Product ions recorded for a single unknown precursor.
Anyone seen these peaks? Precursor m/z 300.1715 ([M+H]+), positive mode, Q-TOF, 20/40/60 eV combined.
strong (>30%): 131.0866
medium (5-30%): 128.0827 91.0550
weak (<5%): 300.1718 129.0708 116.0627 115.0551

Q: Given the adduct [M+H]+, what is the neutral mass? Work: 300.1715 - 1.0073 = 299.1642 Da.
At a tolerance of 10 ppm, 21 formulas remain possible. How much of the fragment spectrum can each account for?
C14H22FN3O3 -1.0 ppm, 96%
C17H21N3O2 +2.8 ppm, 100%
C10H18FN9O +8.0 ppm, 100%
Equal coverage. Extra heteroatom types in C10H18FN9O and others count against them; C17H21N3O2 stands (+2.8 ppm, RDBE 9).
Fragment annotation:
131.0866 C10H11+, loss of C7H11N3O2
129.0708 C10H9+, loss of C7H13N3O2
128.0827 C5H10N3O+, loss of C12H12O
116.0627 C9H8+, loss of C8H14N3O2
91.0550 C7H7+, loss of C10H15N3O2; benzyl/tropylium
Cleaved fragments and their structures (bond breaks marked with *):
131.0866 *C1CCCc2ccccc21
129.0708 *C1CCCc2ccccc21
128.0827 *NC(C)c1nc(C)no1
116.0627 *CCCc1ccccc1*
Compound: Cc1noc(C(C)NC(=O)CC2CCCc3ccccc32)n1; Formula: C17H21N3O2
